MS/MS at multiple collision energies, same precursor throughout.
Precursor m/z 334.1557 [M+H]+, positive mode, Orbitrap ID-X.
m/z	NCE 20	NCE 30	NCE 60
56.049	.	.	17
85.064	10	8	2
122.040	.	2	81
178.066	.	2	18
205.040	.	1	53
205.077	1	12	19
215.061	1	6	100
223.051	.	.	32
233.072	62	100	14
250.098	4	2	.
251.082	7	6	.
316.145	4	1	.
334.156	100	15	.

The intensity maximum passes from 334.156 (C17H21FN3O3+) at low energy to 215.061 (C12H8FN2O+) at high energy.
{"fragments": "233.072 C12H10FN2O2+, 215.061 C12H8FN2O+, 205.077 C11H10FN2O+, 205.040 C10H6FN2O2+, 56.049 C3H6N+", "formula": "C17H20FN3O3", "smiles": "CCOc1cn(-c2ccc(F)cc2)nc1C(=O)NCC1CCCO1"}
